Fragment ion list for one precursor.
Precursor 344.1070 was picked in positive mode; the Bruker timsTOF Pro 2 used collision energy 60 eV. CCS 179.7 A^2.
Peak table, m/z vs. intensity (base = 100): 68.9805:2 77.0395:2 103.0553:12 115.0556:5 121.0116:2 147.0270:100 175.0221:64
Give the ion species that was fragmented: [M+H]+. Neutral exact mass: 343.0991. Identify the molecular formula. C17H17N3O3S. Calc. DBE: 11. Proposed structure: c1(C(=O)N2CCOCC2c2nnc(C)o2)sc2ccccc2c1C.
